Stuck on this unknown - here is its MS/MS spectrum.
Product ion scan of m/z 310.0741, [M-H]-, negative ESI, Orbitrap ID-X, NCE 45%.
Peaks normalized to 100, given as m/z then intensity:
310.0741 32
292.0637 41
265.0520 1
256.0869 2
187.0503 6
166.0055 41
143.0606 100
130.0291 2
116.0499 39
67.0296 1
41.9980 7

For [M-H]- the neutral molecule weighs 310.0741 + 1.0073 = 311.0814.
The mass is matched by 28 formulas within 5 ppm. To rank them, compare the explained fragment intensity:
C15H10FN5O2 -1.5 ppm, 99%
C7H12ClF2N9O -2.5 ppm, 99%
C16H14N3O2P -3.2 ppm, 99%
C17H14ClN3O -3.7 ppm, 99%
C10H13N7O3S +4.2 ppm, 82%
Fragments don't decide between C17H14ClN3O and C15H10FN5O2 here. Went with C17H14ClN3O (-3.7 ppm, RDBE 12).
Main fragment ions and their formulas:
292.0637 C17H11ClN3-, loss of water (H2O)
166.0055 C8H5ClNO-, loss of C9H8N2
143.0606 C9H7N2-, loss of C8H6ClNO
116.0499 C8H6N-, loss of C9H7ClN2O
41.9980 CNO-, loss of C16H13ClN2; cyanate
Conclusion: N-(3-chloro-2-methylphenyl)-4-(1H-pyrazol-1-yl)benzamide, C17H14ClN3O, Cc1c(Cl)cccc1NC(=O)c1ccc(-n2cccn2)cc1.
